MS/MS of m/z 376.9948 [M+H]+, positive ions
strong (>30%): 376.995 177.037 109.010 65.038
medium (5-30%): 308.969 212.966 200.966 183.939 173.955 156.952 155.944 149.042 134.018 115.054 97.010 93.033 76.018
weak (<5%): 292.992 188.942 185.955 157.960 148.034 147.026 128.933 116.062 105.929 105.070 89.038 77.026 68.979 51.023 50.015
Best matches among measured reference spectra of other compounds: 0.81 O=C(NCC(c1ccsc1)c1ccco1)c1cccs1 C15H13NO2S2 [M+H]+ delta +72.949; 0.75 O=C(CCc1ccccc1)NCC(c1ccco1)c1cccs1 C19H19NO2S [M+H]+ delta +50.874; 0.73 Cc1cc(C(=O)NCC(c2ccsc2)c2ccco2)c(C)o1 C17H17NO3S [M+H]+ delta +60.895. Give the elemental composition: C16H13BrN2O2S. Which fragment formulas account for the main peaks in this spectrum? 177.037 C10H9OS+; 109.010 C6H5S+; 65.038 C5H5+. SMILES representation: O=C(NCC(c1ccsc1)c1ccco1)c1cncc(Br)c1. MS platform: Orbitrap ID-X, MSn scans merged into one pseudo-MS2. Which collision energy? NCE 20/30/40/60 merged.
